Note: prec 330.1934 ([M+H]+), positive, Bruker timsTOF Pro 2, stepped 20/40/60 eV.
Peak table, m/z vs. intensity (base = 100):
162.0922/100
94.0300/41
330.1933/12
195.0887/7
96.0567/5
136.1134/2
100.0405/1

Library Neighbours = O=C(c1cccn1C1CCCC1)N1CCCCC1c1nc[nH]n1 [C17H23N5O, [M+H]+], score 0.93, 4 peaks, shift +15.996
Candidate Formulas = C17H23N5O2 (+2.9 ppm), C14H27ClF3N3 (+4.7 ppm), C11H28ClN5O4 (+9.5 ppm); 25 CHNOPSFCl formulas within 10 ppm
Formula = C17H23N5O2
Precursor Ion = C17H24N5O2+
Fragments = 195.0887 C8H11N4O2+; 162.0922 C10H12NO+; 96.0567 C4H6N3+; 94.0300 C5H4NO+
Smiles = COC1CC(c2ncn[nH]2)N(C(=O)c2cccn2C2CCCC2)C1
